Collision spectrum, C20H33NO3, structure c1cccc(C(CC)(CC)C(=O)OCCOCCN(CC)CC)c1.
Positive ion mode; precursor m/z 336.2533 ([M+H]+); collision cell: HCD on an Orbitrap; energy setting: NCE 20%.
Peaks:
tall (over 30%): 100.112 [C6H14N+], 336.253 [C20H34NO3+] | short (up to 5%): 105.069, 147.116 [C11H15+], 219.137 [C14H19O2+]
